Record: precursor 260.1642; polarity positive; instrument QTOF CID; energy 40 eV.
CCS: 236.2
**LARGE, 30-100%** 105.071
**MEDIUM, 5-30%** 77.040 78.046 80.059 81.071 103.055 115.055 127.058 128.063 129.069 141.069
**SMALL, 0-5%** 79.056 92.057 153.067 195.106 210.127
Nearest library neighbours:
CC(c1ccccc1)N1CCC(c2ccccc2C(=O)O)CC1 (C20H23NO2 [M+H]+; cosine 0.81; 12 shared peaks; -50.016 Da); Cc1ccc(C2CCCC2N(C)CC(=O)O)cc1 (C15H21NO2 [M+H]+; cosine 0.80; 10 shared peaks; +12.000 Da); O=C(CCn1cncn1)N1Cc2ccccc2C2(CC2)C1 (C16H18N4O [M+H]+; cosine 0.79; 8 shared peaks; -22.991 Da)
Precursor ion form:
[M+H]+
From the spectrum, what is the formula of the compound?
C16H21NO2
Which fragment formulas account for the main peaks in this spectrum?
210.127 C15H16N+; 195.106 C14H13N+; 115.055 C9H7+; 105.071 C8H9+; 103.055 C8H7+; 81.071 C6H9+; 79.056 C6H7+; 77.040 C6H5+
Structure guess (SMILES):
O=C(CC1C=CCC1)NCc1cccc(COC)c1
